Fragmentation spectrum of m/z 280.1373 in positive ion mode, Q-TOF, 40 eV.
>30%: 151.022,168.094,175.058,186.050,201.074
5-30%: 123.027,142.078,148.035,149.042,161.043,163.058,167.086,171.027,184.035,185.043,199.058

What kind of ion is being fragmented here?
[M+H]+
Elemental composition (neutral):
C15H21NO2S
Groups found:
amide, alcohol, thioether, benzene ring
Connectivity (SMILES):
Cc1ccc(SC2CCCC2)c(C(=O)NCCO)c1
